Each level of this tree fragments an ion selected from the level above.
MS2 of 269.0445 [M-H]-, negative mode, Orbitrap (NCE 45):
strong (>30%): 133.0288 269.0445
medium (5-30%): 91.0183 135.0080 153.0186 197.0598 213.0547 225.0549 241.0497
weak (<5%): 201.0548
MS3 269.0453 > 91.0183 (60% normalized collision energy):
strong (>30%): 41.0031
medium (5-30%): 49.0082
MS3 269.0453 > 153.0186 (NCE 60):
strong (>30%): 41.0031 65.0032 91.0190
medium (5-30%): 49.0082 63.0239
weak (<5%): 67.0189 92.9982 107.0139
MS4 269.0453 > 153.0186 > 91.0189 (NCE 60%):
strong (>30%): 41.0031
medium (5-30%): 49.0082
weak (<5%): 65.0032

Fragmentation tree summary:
C15H9O5- -(C9H6O4)-> C6H3O-
Molecular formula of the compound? C15H10O5. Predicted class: Phenylpropanoids and polyketides > Aurone flavonoids. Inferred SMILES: O=C1C(=Cc2ccc(O)c(O)c2)Oc2cc(O)ccc21. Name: Sulfuretin. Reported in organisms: Toxicodendron vernicifluum, Dalbergia odorifera, Astragalus microcephalus, among others.
